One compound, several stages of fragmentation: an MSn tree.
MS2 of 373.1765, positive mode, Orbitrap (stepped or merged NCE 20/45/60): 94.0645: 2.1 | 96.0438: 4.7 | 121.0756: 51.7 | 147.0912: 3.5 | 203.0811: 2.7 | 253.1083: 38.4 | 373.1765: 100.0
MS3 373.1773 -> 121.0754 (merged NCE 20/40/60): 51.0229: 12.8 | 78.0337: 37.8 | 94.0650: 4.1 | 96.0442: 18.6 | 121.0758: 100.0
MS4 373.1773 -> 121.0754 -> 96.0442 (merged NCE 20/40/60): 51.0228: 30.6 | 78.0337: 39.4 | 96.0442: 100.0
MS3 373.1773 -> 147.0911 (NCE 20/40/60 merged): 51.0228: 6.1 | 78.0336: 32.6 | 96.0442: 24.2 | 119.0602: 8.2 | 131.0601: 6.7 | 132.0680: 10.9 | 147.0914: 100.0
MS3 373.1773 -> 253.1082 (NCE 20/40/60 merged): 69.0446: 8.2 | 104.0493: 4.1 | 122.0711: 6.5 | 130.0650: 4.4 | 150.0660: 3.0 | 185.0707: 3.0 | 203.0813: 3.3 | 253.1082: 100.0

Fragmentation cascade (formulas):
C21H21N6O+ -(C14H12N4O)-> C7H9N2+
C21H21N6O+ -(C12H10N4O)-> C9H11N2+
C21H21N6O+ -(C7H8N2)-> C14H13N4O+
- What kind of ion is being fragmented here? [M+H]+
- Which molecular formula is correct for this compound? C21H20N6O
- What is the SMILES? Cc1nc(N2CCN(c3ccccn3)CC2)nc2oc(-c3ccccc3)nc12
- Compound: 1-{7-METHYL-2-PHENYL-[1,3]OXAZOLO[5,4-D]PYRIMIDIN-5-YL}-4-(PYRIDIN-2-YL)PIPERAZINE
